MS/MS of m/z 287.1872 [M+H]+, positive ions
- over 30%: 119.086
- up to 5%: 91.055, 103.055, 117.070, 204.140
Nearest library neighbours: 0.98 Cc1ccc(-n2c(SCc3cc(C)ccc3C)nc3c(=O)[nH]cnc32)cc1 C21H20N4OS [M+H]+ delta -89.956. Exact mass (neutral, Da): 286.1794. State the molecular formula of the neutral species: C16H22N4O. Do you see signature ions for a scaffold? 91.055 = benzyl/tropylium. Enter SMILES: Cc1cccc(CN2CCOCC2c2ncnn2C)c1C. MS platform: Bruker timsTOF Pro 2. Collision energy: 40 eV. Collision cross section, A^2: 167.7.
